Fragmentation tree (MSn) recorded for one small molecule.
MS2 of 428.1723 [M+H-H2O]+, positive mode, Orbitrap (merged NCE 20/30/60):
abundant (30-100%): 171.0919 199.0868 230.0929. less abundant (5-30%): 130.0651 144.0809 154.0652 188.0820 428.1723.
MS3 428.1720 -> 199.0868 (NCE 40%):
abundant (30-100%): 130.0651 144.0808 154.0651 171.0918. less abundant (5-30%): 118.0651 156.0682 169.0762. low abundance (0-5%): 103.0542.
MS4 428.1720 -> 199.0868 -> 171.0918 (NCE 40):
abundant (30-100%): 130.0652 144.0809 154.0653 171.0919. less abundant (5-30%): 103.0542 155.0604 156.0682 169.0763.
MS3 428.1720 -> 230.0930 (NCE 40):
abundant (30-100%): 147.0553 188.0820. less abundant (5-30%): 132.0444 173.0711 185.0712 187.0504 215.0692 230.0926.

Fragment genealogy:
C24H22N5O3+ -(C12H11N3O2)-> C12H11N2O+ -(CO)-> C11H11N2+
C24H22N5O3+ -(C12H10N2O)-> C12H12N3O2+
Formula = C24H23N5O4
Np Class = Alkaloids; Anthranilic acid alkaloids
Smiles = CC1NC2N(C1=O)c1ccccc1C2(O)CC1C(=O)NC(C)c2nc3ccccc3c(=O)n21
Name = Fumiquinazoline a
